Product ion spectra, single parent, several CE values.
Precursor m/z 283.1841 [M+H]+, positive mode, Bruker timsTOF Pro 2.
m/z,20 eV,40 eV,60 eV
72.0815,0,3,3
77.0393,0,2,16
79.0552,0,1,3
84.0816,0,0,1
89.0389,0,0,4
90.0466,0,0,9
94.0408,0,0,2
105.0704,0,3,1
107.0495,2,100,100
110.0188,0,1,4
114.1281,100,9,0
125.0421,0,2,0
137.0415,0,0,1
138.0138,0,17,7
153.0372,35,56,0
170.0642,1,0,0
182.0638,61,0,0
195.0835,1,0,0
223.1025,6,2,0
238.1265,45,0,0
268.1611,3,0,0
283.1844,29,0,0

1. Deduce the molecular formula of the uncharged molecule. C15H26N2OS
2. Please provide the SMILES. CC(C)C(CNCc1ccc(S(C)=O)cc1)N(C)C
3. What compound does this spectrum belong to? (1-{[(4-methanesulfinylphenyl)methyl]amino}-3-methylbutan-2-yl)dimethylamine
